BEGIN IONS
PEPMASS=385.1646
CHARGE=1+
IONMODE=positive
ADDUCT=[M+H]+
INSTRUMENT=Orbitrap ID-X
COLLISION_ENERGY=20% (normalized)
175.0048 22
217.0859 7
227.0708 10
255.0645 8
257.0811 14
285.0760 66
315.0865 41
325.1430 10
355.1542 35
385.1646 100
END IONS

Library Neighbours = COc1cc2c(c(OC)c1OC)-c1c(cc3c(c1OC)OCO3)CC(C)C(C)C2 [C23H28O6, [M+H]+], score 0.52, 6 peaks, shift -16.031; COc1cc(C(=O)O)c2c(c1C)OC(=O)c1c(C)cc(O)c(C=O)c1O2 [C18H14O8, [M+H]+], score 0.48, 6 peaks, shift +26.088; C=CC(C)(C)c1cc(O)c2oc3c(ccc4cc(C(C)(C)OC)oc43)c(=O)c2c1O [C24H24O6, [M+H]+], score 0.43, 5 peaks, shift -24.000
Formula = C22H24O6
Class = Phenylpropanoids and polyketides > Tannins > Hydrolyzable tannins
Groups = methoxy; benzene ring
Name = Schizandrin C
Smiles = COc1c2c(cc3c1-c1c(cc4c(c1OC)OCO4)CC(C)C(C)C3)OCO2
Main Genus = Schisandra
